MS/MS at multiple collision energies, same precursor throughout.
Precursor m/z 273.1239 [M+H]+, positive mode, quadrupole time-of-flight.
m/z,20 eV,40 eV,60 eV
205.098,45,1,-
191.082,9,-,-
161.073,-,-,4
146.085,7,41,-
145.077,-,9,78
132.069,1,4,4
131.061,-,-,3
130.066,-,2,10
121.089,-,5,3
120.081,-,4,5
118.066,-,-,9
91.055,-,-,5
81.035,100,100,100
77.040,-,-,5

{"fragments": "205.098 C11H13N2O2+; 146.085 C9H10N2+; 145.077 C9H9N2+; 130.066 C9H8N+; 81.035 C5H5O+", "formula": "C15H16N2O3", "name": "3-(5-{[(furan-2-yl)methyl]amino}-2-methylphenyl)-1,3-oxazolidin-2-one", "smiles": "Cc1ccc(NCc2ccco2)cc1N1CCOC1=O"}
